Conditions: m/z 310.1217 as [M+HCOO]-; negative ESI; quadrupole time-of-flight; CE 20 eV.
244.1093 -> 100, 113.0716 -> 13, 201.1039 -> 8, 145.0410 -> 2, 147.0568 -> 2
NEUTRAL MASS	265.1227
CANDIDATE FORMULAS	C10H17F2N3O3 (-1.1 ppm), C13H16FN3O2 (+3.2 ppm), C8H17ClFN7 (+6.4 ppm), C10H20FN3O2S (-9.5 ppm), C8H19N5O3S (+9.9 ppm); 12 CHNOPSFCl formulas within 10 ppm
FORMULA	C13H16FN3O2
GROUPS	alcohol; nitrile; urea; benzene ring; aryl fluoride
SMILES	CCC(CO)NC(=O)NCc1cc(C#N)ccc1F
